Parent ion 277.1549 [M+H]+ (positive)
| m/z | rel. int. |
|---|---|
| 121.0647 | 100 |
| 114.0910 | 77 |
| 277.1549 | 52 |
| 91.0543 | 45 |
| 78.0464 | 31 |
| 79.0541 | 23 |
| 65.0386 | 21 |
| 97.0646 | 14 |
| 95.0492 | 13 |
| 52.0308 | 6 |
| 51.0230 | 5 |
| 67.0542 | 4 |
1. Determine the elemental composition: C15H20N2O3
2. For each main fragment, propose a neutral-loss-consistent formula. 121.0647 C8H9O+, 114.0910 C6H12NO+, 91.0543 C7H7+, 79.0541 C6H7+, 78.0464 C6H6+
3. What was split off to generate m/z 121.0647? C7H12N2O2
4. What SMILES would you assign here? COc1cccc(CNC(=O)NC2CC3CCC2O3)c1
5. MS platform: Orbitrap ID-X, MSn scans merged into one pseudo-MS2
6. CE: NCE 20/30/40/60 merged
